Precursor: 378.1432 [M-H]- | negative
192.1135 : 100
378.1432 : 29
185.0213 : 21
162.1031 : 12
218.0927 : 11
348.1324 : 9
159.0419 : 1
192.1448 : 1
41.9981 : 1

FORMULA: C19H20F3N3O2
FRAGMENTS: 348.1324 C18H17F3N3O-; 218.0927 C11H12N3O2-; 192.1135 C10H14N3O-; 162.1031 C9H12N3-
NEUTRAL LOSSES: CH2O (formaldehyde) to 348.1324
SMILES: O=C(Cc1ccc(C(F)(F)F)cc1)N1CCc2[nH]cnc2C12CCOCC2
INSTRUMENT: Orbitrap ID-X
COLLISION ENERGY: NCE 20
